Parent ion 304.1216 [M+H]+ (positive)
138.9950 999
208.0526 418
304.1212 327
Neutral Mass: 303.1138
Formula: C16H18ClN3O
Smiles: Cc1n[nH]c(C)c1C1CCCN1C(=O)c1ccccc1Cl
Instrument: Bruker timsTOF Pro 2
Collision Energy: 20 eV
Ccs: 171.3
